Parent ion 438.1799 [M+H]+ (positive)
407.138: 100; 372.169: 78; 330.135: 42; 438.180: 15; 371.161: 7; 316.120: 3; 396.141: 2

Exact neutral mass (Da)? 437.1731
Which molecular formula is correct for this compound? C22H24ClN7O
Give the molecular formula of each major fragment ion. 407.138 C21H20ClN6O+; 371.161 C21H19N6O+; 330.135 C19H16N5O+
Resolved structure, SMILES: CNC(=O)c1ccccc1Nc1nc(Nc2ccc(N3CCNCC3)cc2)ncc1Cl
Which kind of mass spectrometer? Orbitrap ID-X
Collision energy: NCE 30%
